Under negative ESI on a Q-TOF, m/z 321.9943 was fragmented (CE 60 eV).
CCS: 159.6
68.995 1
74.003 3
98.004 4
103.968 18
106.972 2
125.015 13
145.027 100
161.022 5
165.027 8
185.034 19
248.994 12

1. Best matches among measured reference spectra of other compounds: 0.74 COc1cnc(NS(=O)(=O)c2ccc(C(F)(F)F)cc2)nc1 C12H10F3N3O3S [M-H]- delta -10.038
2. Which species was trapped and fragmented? [M-H]-
3. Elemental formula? C10H8F3N3O2S2
4. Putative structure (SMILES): Cc1nnc(NS(=O)(=O)c2ccccc2C(F)(F)F)s1
